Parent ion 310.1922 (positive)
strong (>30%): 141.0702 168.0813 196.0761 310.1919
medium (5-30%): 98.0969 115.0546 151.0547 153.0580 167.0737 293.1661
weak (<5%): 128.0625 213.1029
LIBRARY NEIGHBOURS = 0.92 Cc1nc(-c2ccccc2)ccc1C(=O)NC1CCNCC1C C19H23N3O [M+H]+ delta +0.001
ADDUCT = [M+H]+
CANDIDATE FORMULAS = C19H23N3O (+2.6 ppm), C18H28ClNO (-3.3 ppm), C9H21F2N9O (+3.9 ppm), C16H27N3OS (-8.3 ppm); 15 CHNOPSFCl formulas within 10 ppm
FORMULA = C19H23N3O
FRAGMENTS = 293.1661 C19H21N2O+; 213.1029 C13H13N2O+; 196.0761 C13H10NO+; 168.0813 C12H10N+; 167.0737 C12H9N+; 153.0580 C11H7N+; 151.0547 C12H7+; 98.0969 C6H12N+
GROUPS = amide; secondary amine; benzene ring; pyridine; piperidine
SMILES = Cc1nc(-c2ccccc2)ccc1C(=O)NC1CNCCC1C
INSTRUMENT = Bruker timsTOF Pro 2
COLLISION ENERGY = stepped 20/40/60 eV
CCS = 184.6
